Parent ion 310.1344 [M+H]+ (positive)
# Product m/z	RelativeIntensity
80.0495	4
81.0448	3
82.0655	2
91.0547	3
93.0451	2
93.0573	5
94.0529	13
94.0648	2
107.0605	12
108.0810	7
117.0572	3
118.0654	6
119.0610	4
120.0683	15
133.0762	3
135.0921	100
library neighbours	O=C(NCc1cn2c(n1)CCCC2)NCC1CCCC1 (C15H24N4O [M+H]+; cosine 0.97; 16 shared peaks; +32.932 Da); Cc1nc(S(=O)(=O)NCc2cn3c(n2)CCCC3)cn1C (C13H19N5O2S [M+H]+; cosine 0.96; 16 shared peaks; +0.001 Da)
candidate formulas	C10H20FN5O3S (+0.1 ppm), C13H19N5O2S (+3.8 ppm), C9H19N5O7 (-4.3 ppm); 35 CHNOPSFCl formulas within 10 ppm
formula	C13H19N5O2S
groups	sulfonamide, imidazole, pyrazole
name	N-({5H,6H,7H,8H-imidazo[1,2-a]pyridin-2-yl}methyl)-N,1-dimethyl-1H-pyrazole-4-sulfonamide
smiles	CN(Cc1cn2c(n1)CCCC2)S(=O)(=O)c1cnn(C)c1
instrument	Bruker timsTOF Pro 2
collision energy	60 eV
ccs	172.6
